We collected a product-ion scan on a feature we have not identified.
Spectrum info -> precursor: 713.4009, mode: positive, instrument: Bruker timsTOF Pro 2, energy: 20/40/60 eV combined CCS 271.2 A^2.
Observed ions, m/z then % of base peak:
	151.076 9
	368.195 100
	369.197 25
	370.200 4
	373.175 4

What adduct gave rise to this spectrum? [2M+Na]+. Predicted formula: C19H27N3O3. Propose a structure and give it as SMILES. CCc1ccc(C(=O)NC(C)CNC(=O)C2CCCC(=O)N2C)cc1.
